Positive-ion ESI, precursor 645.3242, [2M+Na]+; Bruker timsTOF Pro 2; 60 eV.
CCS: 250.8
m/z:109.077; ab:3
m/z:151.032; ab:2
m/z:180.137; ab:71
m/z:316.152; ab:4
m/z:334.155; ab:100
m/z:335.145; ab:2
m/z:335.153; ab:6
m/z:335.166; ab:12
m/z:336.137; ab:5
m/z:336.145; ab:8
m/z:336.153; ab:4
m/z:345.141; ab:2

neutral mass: 311.1667
formula: C15H25N3O2S
precursor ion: C30H50N6NaO4S2+
rdbe: 5
smiles: CN(CC1(O)CCCCCC1)C(=O)NCCc1nccs1
name: 1-[(1-hydroxycycloheptyl)methyl]-1-methyl-3-[2-(1,3-thiazol-2-yl)ethyl]urea
